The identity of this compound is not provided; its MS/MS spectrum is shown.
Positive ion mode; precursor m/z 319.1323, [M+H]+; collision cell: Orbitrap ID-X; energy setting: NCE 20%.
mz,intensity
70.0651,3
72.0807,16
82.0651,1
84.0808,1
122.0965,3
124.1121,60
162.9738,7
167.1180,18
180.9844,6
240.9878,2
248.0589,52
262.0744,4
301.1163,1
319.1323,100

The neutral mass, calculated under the [M+H]+ assumption, is 319.1323 - 1.0073 = 318.1250 Da.
Of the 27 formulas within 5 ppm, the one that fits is C16H19ClN4O (+0.9 ppm, RDBE 9).
Explained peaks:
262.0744 C13H13ClN3O+, loss of C3H7N
248.0589 C12H11ClN3O+, loss of C4H9N
124.1121 C8H14N+, loss of C8H6ClN3O
122.0965 C8H12N+, loss of C8H8ClN3O
72.0807 C4H10N+, loss of C12H10ClN3O
Rough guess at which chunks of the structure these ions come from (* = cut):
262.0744 *CCC(CC*)Nc1nnc(-c2cccc(Cl)c2)o1
124.1121 *C1CCN(C2CC2)CC1
122.0965 *C1CCN(C2CC2)CC1
Identified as Clc1cccc(-c2nnc(NC3CCN(C4CC4)CC3)o2)c1 (molecular formula C16H19ClN4O).
